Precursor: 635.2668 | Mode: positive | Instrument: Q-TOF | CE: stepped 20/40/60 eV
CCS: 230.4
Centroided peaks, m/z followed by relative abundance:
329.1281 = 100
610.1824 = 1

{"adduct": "[2M+Na]+", "formula": "C16H19FN2O3", "rdbe": "8"}
